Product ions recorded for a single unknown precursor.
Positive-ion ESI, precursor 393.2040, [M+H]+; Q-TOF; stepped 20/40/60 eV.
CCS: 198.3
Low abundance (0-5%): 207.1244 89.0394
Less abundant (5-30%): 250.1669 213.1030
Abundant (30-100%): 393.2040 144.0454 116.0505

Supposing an [M+H]+ ion, M works out to 393.2040 - 1.0073 = 392.1967 Da.
Mass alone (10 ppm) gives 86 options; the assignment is C21H24N6O2, error +1.7 ppm, RDBE 13.
Explained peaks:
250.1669 C12H20N5O+, loss of C9H5NO
213.1030 C13H13N2O+, loss of C8H12N4O
207.1244 C10H15N4O+, loss of C11H10N2O
144.0454 C9H6NO+, loss of C12H19N5O
116.0505 C8H6N+, loss of C13H19N5O2
Annotation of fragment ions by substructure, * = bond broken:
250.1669 *N1CCN(c2cc(N3CCOCC3)ncn2)CC1
213.1030 *CCN(CC*)C(=O)c1cccc2[nH]ccc12
144.0454 *C(=O)c1cccc2[nH]ccc12
116.0505 *c1cccc2[nH]ccc12
Assigned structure C1CN(c2cc(N3CCOCC3)ncn2)CCN1C(=O)c1cccc2[nH]ccc12; molecular formula C21H24N6O2.
